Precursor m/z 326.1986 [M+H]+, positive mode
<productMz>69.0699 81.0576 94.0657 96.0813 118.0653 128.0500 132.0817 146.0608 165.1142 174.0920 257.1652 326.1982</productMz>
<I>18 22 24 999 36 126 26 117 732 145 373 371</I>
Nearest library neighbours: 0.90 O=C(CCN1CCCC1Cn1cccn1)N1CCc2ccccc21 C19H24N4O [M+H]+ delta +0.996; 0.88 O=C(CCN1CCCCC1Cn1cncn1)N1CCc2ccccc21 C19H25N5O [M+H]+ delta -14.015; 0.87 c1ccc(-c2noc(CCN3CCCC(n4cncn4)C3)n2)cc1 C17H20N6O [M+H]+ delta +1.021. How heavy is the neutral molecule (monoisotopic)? 325.1903. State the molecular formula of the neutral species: C18H23N5O. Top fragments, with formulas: 257.1652 C16H21N2O+; 174.0920 C11H12NO+; 165.1142 C8H13N4+; 146.0608 C9H8NO+; 128.0500 C9H6N+; 118.0653 C8H8N+; 96.0813 C6H10N+. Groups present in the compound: amide; tertiary amine; benzene ring; pyrrolidine. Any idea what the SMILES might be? O=C(CCN1CCCC1Cn1cncn1)N1CCc2ccccc21. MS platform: Bruker timsTOF Pro 2. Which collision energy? stepped 20/40/60 eV. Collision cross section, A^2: 176.9.
